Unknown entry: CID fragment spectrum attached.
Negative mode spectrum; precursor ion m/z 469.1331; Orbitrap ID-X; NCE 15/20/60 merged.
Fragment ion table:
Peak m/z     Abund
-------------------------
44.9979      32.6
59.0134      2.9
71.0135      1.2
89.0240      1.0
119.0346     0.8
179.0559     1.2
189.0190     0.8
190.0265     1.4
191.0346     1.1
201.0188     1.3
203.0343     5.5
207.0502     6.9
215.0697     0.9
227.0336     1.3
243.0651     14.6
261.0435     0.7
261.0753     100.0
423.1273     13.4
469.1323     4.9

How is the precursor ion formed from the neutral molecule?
[M+HCOO]-
Give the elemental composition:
C20H24O10
Compound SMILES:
CC(C)(O)C1Cc2cc3ccc(=O)oc3c(OC3OC(CO)C(O)C(O)C3O)c2O1
Identity:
Rutarin
Source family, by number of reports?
Rutaceae
